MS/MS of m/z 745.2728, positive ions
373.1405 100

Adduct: [2M+H]+
Identify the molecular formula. C19H20N2O6
MS2 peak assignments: 373.1405 C19H21N2O6+
Which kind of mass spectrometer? Bruker timsTOF Pro 2
CE: 20 eV
Collision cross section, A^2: 258.4
